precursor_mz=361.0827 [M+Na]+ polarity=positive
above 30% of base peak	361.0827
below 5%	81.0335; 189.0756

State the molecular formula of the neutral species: C15H18N2O5S. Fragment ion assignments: 81.0335 C5H5O+. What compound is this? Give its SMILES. c1(S(=O)(=O)N(Cc2ccco2)C2CC2)ccc(C(=O)N(C)C)o1. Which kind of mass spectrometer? Orbitrap ID-X. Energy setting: NCE 20/30/60 merged.
